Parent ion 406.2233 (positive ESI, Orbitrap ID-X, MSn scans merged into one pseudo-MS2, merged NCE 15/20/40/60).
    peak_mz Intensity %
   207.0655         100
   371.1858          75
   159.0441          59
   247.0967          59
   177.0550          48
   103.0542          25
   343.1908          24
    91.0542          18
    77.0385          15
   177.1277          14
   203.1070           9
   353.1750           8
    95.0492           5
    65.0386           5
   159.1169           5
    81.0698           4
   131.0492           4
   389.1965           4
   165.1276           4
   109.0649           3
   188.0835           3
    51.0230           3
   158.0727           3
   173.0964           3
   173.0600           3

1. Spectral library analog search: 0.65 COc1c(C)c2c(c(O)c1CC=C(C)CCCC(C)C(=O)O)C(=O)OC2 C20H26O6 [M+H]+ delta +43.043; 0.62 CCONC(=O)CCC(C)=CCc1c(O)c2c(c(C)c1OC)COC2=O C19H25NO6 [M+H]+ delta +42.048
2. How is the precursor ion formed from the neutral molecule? [M+NH4]+
3. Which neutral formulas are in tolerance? C13H30FN4O6P (+2.0 ppm), C22H28O6 (+2.3 ppm), C17H30Cl2N6 (-3.7 ppm); 44 CHNOPSFCl formulas within 5 ppm
4. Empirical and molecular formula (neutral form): C22H28O6
5. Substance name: Mycophenolic acid IV
6. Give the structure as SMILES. COc1c(C)c2c(c(O)c1CC=C(C)CCC=C(C)CCC(=O)O)C(=O)OC2
